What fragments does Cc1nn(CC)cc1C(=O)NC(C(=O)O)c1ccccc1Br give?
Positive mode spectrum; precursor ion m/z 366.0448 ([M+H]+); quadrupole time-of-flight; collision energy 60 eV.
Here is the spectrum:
78.0458=49 = C6H6+, 83.0602=61 = C4H7N2+, 102.0343=40 = C7H4N+, 111.0925=43 = C6H11N2+, 134.0366=100 = C6H4N3O+, 137.0712=40 = C7H9N2O+, 168.9647=84 = C7H6Br+, 183.9758=41 = C7H7BrN+
CCS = 181.2
